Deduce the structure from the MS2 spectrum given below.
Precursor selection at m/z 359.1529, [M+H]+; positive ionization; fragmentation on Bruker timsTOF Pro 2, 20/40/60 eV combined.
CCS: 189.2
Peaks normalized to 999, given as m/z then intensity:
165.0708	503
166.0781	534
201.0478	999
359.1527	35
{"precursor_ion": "C20H24ClN2O2+", "formula": "C20H23ClN2O2", "rdbe": "10", "groups": "carboxylic acid, tertiary amine, benzene ring, piperazine, aryl chloride", "smiles": "O=C(O)CCN1CCN(C(c2ccccc2)c2ccccc2Cl)CC1"}
